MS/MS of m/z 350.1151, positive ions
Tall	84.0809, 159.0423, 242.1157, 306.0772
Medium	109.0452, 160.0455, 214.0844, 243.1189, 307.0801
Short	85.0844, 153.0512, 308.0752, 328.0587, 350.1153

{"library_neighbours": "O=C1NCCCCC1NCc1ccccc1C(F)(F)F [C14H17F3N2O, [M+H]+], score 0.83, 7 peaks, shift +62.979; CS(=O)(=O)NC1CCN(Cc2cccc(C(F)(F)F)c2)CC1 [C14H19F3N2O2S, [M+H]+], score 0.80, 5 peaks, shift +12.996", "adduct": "[M+NH4]+", "neutral_mass": "332.0806", "candidate_formulas": "C15H19F2O2PS (+0.4 ppm), C16H13FN2O5 (+1.3 ppm), C14H15F3N2O2S (+1.9 ppm); 91 CHNOPSFCl formulas within 10 ppm", "formula": "C14H15F3N2O2S", "fragments": "306.0772 C13H15F3NO2S+; 159.0423 C8H6F3+; 109.0452 C7H6F+; 84.0809 C5H10N+", "groups": "nitrile, sulfonamide, benzene ring, trifluoromethyl", "smiles": "CN(C1(C#N)CCC1)S(=O)(=O)Cc1ccccc1C(F)(F)F", "name": "N-(1-cyanocyclobutyl)-N-methyl-1-[2-(trifluoromethyl)phenyl]methanesulfonamide", "instrument": "Bruker timsTOF Pro 2", "collision_energy": "stepped 20/40/60 eV", "ccs": "173.2"}
